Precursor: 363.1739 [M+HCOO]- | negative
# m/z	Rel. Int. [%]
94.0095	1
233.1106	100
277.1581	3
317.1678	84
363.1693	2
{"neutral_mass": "318.1755", "formula": "C15H24F2N2O3", "fragments": "317.1678 C15H23F2N2O3-, 233.1106 C10H15F2N2O2-", "rdbe": "4", "smiles": "NC(=O)CC1CCCN(C(=O)C(F)(F)C2(O)CCCC2)CC1", "instrument": "Bruker timsTOF Pro 2", "collision_energy": "20 eV", "ccs": "176.3"}
